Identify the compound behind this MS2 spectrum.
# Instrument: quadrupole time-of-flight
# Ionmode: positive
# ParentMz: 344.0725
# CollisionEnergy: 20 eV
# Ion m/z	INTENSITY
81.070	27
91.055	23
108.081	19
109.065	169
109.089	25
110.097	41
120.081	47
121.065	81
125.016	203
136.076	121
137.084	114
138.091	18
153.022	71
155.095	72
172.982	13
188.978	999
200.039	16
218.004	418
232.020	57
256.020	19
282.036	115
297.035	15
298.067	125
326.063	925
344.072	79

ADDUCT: [M+H]+
NEUTRAL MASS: 343.0645
FRAGMENTS: 326.063 C15H17ClNO3S+, 298.067 C14H17ClNO2S+, 282.036 C13H13ClNO2S+, 218.004 C8H9ClNO2S+, 188.978 C7H6ClO2S+, 136.076 C8H10NO+, 125.016 C7H6Cl+, 109.065 C7H9O+
FORMULA: C15H18ClNO4S
RDBE: 7
GROUPS: carboxylic acid; sulfonamide; benzene ring; pyrrolidine; aryl chloride
SMILES: Cc1cc(S(=O)(=O)N2CC(C(=O)O)C(C3CC3)C2)ccc1Cl
